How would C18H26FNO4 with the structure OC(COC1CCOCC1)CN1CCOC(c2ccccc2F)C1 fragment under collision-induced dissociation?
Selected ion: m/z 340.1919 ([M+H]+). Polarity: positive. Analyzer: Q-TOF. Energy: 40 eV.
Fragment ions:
74.061	19	C3H8NO+
85.065	11	C5H9O+
100.076	11	C5H10NO+
103.055	14
109.045	18	C7H6F+
123.061	88	C8H8F+
150.072	20	C9H9FN+
164.088	37	C10H11FN+
182.099	33	C10H13FNO+
194.098	100	C11H13FNO+
196.114	66	C11H15FNO+
220.114	11	C13H15FNO+
238.125	34	C13H17FNO2+
256.135	24	C13H19FNO3+
268.135	16	C14H19FNO3+
340.192	13	C18H27FNO4+
CCS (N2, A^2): 177.8
